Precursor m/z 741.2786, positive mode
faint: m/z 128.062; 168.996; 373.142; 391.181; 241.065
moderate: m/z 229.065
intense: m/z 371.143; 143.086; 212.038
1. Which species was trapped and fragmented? [2M+H]+
2. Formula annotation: C20H22N2O3S
3. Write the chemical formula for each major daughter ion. 229.065 C17H9O+, 212.038 C9H10NO3S+, 168.996 C7H5O3S+, 143.086 C11H11+, 128.062 C10H8+
4. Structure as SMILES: CN(C)S(=O)(=O)c1cccc(C(=O)NC2C3CCc4ccccc4C32)c1
5. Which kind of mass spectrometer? Bruker timsTOF Pro 2
6. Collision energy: 20/40/60 eV combined
7. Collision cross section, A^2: 258.0
